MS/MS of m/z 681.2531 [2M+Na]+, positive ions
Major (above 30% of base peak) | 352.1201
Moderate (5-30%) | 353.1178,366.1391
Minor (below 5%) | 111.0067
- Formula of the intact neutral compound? C16H19N5OS
- For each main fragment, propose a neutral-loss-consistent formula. 352.1201 C16H19N5NaOS+
- Which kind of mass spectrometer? Bruker timsTOF Pro 2
- Which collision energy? 20 eV
- CCS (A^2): 248.5
